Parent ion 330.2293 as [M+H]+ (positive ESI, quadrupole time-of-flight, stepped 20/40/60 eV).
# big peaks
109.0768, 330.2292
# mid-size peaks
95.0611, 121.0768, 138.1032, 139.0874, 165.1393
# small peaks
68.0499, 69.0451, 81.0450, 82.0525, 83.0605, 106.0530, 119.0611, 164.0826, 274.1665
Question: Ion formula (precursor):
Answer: C18H28N5O+
Question: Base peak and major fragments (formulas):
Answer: 165.1393 C10H17N2+; 139.0874 C7H11N2O+; 121.0768 C7H9N2+; 109.0768 C6H9N2+; 95.0611 C5H7N2+
Question: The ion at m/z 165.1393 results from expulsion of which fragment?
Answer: C8H11N3O
Question: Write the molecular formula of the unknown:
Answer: C18H27N5O
Question: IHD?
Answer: 8
Question: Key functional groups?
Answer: amide; imidazole; pyrazole
Question: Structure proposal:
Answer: Cc1nn(CC(C)C)c(C)c1CC(=O)NC1CCc2nccn2C1
